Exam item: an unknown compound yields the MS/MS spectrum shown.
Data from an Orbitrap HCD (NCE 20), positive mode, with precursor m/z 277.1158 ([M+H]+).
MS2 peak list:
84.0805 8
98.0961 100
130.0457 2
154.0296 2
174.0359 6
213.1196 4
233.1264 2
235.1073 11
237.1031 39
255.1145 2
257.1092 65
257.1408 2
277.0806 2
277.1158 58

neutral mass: 276.1086
precursor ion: C12H16F3N2O2+
fragments: 257.1092 C12H15F2N2O2+, 237.1031 C12H14FN2O2+, 98.0961 C6H12N+
neutral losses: FH (hydrogen fluoride) to 257.1092
diagnostic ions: 84.0805 = tetrahydropyridinium (piperidine type)
formula: C12H15F3N2O2
rdbe: 5
groups: carboxylic acid, secondary amine, piperidine, trifluoromethyl
smiles: O=C(O)c1cn(CC2CCCCN2)cc1C(F)(F)F
